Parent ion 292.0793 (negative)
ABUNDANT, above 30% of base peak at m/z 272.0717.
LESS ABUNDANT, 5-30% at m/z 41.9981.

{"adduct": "[M-H]-", "formula": "C15H13F2NO3", "fragments": "272.0717 C15H11FNO3-, 41.9981 CNO-", "diagnostic_ions": "41.9981 = cyanate", "class": "Benzenoids > Benzene and substituted derivatives > Diphenylethers", "smiles": "CCc1cc(O)c(Oc2ccc(C(N)=O)cc2F)cc1F", "instrument": "Orbitrap ID-X", "collision_energy": "NCE 15"}
